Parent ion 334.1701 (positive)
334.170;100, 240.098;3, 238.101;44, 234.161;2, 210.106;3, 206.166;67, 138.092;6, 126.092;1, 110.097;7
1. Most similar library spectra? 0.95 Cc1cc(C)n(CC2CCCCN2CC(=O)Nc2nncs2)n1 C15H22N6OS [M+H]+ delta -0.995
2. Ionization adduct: [M+H]+
3. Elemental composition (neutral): C16H23N5OS
4. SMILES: Cc1cc(C)n(CC2CCCCN2CC(=O)Nc2nccs2)n1
5. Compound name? 2-{2-[(3,5-dimethyl-1H-pyrazol-1-yl)methyl]piperidin-1-yl}-N-(1,3-thiazol-2-yl)acetamide
6. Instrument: Bruker timsTOF Pro 2
7. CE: 20 eV
8. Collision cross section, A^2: 178.5
